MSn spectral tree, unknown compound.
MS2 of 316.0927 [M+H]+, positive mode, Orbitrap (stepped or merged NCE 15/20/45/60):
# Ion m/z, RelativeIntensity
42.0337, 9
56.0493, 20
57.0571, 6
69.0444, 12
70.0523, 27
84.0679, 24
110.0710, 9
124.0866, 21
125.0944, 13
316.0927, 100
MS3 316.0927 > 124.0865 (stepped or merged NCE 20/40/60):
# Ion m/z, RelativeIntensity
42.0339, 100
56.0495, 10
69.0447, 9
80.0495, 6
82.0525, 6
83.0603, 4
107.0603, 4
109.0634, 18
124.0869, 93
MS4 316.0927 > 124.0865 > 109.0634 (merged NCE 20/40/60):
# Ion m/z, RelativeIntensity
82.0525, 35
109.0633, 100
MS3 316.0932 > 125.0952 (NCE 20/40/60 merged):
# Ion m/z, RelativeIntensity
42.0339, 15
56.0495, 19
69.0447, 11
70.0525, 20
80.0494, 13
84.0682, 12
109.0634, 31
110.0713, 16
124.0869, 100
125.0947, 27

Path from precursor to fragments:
C13H16F2N3O2S+ -(C7H6F2O2S)-> C6H10N3+ -(CH3)-> C5H7N3+
Question: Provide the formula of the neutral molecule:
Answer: C13H15F2N3O2S
Question: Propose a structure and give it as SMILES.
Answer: CCc1nn(C)cc1NS(=O)(=O)c1cc(C)c(F)cc1F
Question: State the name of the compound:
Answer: N-(3-ethyl-1-methyl-1H-pyrazol-4-yl)-2,4-difluoro-5-methylbenzene-1-sulfonamide
